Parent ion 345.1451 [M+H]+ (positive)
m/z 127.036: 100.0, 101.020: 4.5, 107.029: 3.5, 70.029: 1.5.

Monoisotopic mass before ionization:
344.1370
Formula:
C16H22F2N2O2S
PRECURSOR_FORMULA:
C16H23F2N2O2S+
Assigned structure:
CS(=O)CCNC(=O)N(Cc1cc(F)ccc1F)C1CCCC1
Instrument:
Bruker timsTOF Pro 2
CE:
60 eV
CCS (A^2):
177.7
